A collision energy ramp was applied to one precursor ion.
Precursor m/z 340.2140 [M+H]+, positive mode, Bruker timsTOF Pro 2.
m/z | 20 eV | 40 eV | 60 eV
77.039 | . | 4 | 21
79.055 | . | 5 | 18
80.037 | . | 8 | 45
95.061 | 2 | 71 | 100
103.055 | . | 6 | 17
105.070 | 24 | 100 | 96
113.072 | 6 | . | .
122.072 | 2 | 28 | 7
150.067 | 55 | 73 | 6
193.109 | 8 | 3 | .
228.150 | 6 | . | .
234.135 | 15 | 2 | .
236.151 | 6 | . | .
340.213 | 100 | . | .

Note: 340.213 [C19H26N5O+] is the top peak at low CE, replaced by 95.061 [C5H7N2+] once the energy is high.
formula	C19H25N5O
name	N,N-dimethyl-5-{4-[(2-methylphenyl)methyl]piperazine-1-carbonyl}pyrazin-2-amine
smiles	C1CN(C(=O)c2cnc(N(C)C)cn2)CCN1Cc1ccccc1C
